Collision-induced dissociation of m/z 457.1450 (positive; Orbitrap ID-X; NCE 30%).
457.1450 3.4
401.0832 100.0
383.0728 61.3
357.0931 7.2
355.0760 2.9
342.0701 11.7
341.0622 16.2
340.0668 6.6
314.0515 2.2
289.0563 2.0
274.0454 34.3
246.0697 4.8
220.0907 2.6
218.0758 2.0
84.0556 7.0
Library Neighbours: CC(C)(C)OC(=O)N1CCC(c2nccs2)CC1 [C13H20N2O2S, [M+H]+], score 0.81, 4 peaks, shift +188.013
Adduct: [M+H]+
Candidate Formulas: C15H28F3O10P (+1.1 ppm), C15H22FN10O2PS (+1.7 ppm), C23H25ClN4O2S (-2.1 ppm), C14H27F3N2O9S (-2.7 ppm), C26H18F2N4O2 (-4.5 ppm); 157 CHNOPSFCl formulas within 5 ppm
Formula: C23H25ClN4O2S
Rdbe: 13
Smiles: Cc1sc2c(c1C)C(c1ccc(Cl)cc1)=NC(CC(=O)OC(C)(C)C)c1nnc(C)n1-2
Name: (-)-JQ1
